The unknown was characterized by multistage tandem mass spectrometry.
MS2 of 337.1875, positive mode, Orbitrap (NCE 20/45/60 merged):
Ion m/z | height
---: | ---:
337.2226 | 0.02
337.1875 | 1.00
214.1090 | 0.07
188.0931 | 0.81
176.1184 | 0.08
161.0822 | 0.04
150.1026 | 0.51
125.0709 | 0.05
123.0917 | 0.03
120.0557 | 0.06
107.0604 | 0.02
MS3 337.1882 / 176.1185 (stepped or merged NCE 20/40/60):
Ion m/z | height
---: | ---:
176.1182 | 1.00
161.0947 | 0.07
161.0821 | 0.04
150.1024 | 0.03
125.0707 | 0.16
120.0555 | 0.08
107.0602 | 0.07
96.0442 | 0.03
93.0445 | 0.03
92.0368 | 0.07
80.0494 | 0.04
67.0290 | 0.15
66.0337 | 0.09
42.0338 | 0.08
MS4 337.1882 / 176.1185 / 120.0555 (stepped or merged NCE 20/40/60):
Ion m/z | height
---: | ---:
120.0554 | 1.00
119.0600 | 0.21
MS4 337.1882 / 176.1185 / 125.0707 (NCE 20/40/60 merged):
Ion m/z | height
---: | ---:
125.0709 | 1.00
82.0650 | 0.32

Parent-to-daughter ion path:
C17H21N8+, minus C7H7N5 gives C10H14N3+, minus C4H8 gives C6H6N3+
adduct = [M+H]+
formula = C17H20N8
smiles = Cc1cc(C)nc(N2CCN(c3ccc(-n4cccn4)nn3)CC2)n1
